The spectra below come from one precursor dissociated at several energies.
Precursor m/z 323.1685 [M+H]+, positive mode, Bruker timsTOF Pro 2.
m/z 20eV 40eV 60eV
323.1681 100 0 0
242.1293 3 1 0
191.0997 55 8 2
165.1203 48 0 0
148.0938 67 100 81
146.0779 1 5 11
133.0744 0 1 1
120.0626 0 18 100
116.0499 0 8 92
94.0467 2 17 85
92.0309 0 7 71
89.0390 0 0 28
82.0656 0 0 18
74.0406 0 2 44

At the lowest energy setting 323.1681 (C16H21F2N4O+) is the base peak; at the highest, 120.0626 (C5H8F2N+) is.
{"fragments": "191.0997 C8H13F2N2O+, 165.1203 C7H15F2N2+, 148.0938 C7H12F2N+, 146.0779 C7H10F2N+, 120.0626 C5H8F2N+, 116.0499 C8H6N+, 94.0467 C3H6F2N+, 92.0309 C3H4F2N+", "formula": "C16H20F2N4O", "smiles": "N#Cc1cccc(CNC(=O)NC2CCN(CC(F)F)CC2)c1"}
